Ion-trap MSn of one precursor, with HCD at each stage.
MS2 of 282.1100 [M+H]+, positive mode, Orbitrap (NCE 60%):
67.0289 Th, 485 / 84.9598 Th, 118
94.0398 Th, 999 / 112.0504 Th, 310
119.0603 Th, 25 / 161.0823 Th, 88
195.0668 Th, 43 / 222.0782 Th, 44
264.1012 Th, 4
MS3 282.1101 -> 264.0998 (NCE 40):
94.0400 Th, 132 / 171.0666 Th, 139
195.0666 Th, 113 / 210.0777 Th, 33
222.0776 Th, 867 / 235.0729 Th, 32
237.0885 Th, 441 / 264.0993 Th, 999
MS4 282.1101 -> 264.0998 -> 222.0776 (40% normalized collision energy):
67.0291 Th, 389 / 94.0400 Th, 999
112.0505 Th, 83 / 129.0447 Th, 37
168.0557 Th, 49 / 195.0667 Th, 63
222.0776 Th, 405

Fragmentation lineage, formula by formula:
C13H12N7O+ -(H2O)-> C13H10N7+ -(CH2N2)-> C12H8N5+
MolecularFormula:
C13H11N7O
SMILES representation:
Nc1nccnc1C(=O)Nc1ccccc1-c1ncn[nH]1
